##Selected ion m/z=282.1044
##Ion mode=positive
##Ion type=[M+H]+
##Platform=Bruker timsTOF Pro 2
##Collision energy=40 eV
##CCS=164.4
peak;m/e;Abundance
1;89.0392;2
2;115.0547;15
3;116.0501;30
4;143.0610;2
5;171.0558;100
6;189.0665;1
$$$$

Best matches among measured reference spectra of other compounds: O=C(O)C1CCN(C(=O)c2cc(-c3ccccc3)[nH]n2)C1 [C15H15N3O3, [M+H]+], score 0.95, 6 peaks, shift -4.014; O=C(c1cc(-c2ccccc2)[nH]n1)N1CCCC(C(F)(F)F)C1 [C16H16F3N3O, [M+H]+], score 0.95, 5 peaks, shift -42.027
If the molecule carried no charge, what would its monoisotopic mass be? 281.0964
What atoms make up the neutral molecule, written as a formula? C16H12FN3O
Annotate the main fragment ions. 171.0558 C10H7N2O+
What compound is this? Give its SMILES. c1(-c2ccccc2)cc(C(=O)Nc2ccccc2F)n[nH]1
